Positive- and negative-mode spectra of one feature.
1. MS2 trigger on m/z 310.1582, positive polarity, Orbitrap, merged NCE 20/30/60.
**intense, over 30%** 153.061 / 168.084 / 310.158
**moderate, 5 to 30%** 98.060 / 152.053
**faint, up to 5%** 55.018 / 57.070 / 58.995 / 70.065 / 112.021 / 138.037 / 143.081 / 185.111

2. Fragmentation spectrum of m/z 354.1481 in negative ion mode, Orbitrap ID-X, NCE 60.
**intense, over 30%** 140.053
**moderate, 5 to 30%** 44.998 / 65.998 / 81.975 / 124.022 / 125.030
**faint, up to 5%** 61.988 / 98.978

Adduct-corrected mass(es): 309.1509 from 310.1582 as [M+H]+, 309.1499 from 354.1481 as [M+HCOO]-.
1. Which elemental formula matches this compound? C15H23N3O2S
2. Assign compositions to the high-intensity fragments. from the [M+HCOO]- precursor, 140.053 C7H10NS-; 125.030 C6H7NS-; 124.022 C6H6NS-; 81.975 C3NS-; 65.998 C3NO-
3. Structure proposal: CC(NC(=O)C1CCCC(=O)N1)c1nc(C(C)(C)C)cs1
